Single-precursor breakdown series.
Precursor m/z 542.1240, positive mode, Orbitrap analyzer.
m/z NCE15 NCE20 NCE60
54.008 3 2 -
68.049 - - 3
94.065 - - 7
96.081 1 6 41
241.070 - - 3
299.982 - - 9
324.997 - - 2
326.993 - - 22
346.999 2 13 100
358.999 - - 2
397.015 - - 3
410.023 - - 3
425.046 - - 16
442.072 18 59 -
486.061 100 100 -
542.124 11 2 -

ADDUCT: [M+H]+
FRAGMENTS: 442.072 C22H19BrF2N3+, 425.046 C22H16BrF2N2+, 346.999 C16H10BrF2N2+, 326.993 C16H9BrFN2+, 96.081 C6H10N+
FORMULA: C27H26BrF2N3O2
SMILES: C1C(c2ncc(-c3ccc4c(c3)C(F)(F)c3cc(Br)ccc3-4)[nH]2)N(C(=O)OC(C)(C)C)CC12CC2
